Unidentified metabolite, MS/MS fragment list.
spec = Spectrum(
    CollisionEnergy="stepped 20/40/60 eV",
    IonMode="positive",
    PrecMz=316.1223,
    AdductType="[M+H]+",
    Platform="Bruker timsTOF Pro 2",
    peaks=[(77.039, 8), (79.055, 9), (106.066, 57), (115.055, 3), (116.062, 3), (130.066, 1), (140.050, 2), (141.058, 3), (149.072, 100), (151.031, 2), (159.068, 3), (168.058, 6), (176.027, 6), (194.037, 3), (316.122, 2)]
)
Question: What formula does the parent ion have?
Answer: C17H19ClN3O+
Question: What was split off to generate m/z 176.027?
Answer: C7H12N2O
Question: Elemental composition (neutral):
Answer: C17H18ClN3O
Question: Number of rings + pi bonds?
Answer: 10
Question: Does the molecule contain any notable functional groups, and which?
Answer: urea, benzene ring, pyridine, aryl chloride
Question: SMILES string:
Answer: Cc1cccc(CNC(=O)N2CCc3cc(Cl)ccc3C2)n1
